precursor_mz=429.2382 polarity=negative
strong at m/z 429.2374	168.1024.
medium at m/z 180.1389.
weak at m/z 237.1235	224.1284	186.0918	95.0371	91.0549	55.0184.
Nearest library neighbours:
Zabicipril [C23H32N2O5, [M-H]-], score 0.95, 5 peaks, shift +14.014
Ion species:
[M-H]-
Neutral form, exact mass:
430.2468
Formulas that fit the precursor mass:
C19H35ClN6O3 (-1.0 ppm), C14H32F2N8O5 (-2.1 ppm), C24H34N2O5 (-3.0 ppm), C20H30N8O3 (+3.2 ppm); 42 CHNOPSFCl formulas within 5 ppm
Determine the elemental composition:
C24H34N2O5
Note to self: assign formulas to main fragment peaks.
224.1284 C12H18NO3-; 186.0918 C12H12NO-; 180.1389 C11H18NO-; 168.1024 C9H14NO2-; 91.0549 C7H7-
Class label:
Carboxylic acids and derivatives / Amino acids, peptides, and analogues
Functional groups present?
carboxylic acid, ester, amide, secondary amine, benzene ring, pyrrolidine
Library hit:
trandolapril
Structure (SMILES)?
CCOC(=O)C(CCc1ccccc1)NC(C)C(=O)N1C(C(=O)O)CC2CCCCC21
Instrument:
Orbitrap ID-X
Which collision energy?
NCE 20/30/60 merged
